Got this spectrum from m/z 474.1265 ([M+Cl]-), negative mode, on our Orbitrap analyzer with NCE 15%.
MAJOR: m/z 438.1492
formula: C23H25N3O4S
fragments: 438.1492 C23H24N3O4S-
rdbe: 13
smiles: Cc1onc(-c2ccccc2)c1C(=O)Nc1ccc(S(=O)(=O)N2CCC(C)CC2)cc1
